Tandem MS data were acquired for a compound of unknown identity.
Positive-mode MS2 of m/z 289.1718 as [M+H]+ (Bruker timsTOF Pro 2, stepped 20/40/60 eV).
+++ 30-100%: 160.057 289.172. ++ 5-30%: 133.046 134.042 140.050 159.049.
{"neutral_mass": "288.1638", "precursor_ion": "C17H22FN2O+", "fragments": "160.057 C10H7FN+, 159.049 C10H6FN+", "formula": "C17H21FN2O", "rdbe": "8", "groups": "alcohol; tertiary amine; benzene ring; pyridine; piperidine; aryl fluoride", "smiles": "N1(Cc2cc(F)cc3cccnc23)CCC(CO)CC1C"}
